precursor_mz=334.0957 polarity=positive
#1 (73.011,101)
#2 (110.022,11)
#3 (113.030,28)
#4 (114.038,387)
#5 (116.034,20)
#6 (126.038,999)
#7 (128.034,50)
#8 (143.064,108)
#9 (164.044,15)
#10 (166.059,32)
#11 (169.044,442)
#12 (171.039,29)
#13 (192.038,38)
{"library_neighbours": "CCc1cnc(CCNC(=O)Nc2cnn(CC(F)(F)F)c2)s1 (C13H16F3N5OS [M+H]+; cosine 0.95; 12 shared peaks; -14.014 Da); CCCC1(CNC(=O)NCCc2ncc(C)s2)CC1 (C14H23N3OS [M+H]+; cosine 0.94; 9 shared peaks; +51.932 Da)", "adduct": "[M+H]+", "neutral_mass": "333.0871", "formula": "C12H14F3N5OS", "fragments": "192.038 C6H5F3N3O+; 169.044 C7H9N2OS+; 166.059 C5H7F3N3+; 126.038 C6H8NS+; 114.038 C5H8NS+", "smiles": "Cc1cnc(CCNC(=O)Nc2cnn(CC(F)(F)F)c2)s1", "instrument": "Bruker timsTOF Pro 2", "collision_energy": "40 eV", "ccs": "174.3"}
